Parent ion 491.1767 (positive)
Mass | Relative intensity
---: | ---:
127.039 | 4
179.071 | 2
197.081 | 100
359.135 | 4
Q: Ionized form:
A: [M+H]+
Q: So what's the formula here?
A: C21H30O13
Q: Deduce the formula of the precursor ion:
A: C21H31O13+
Q: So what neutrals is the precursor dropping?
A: C5H8O4 (an anhydropentose) to 359.135
Q: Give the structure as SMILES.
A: C=CC1C(OC2OC(COC3OCC(O)(CO)C3O)C(O)C(O)C2O)OC=C2C(=O)OCCC21
Q: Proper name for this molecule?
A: 6'-O-beta-D-Apiofuranosylsweroside
Q: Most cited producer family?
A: Caprifoliaceae
Q: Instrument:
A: Orbitrap ID-X
Q: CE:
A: 20% (normalized)
